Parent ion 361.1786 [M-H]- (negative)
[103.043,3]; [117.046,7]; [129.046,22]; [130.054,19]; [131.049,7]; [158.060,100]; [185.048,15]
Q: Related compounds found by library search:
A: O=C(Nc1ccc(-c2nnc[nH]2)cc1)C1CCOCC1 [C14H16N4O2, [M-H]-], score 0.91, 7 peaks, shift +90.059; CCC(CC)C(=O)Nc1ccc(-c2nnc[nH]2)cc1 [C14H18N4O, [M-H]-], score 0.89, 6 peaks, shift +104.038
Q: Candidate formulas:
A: C20H22N6O (+1.0 ppm), C19H27ClN4O (-4.0 ppm), C22H28F2S (-5.8 ppm), C16H30ClF3O3 (+6.4 ppm), C15H30F3O4P (+6.9 ppm); 57 CHNOPSFCl formulas within 10 ppm
Q: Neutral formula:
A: C20H22N6O
Q: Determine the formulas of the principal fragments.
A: 158.060 C10H8NO-; 130.054 C8H6N2-; 129.046 C8H5N2-
Q: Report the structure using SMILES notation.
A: Cc1ccc(N2CCC(C(=O)Nc3ccc(-c4nnc[nH]4)cc3)CC2)nc1
Q: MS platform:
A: Bruker timsTOF Pro 2
Q: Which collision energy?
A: 60 eV
Q: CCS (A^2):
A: 194.3
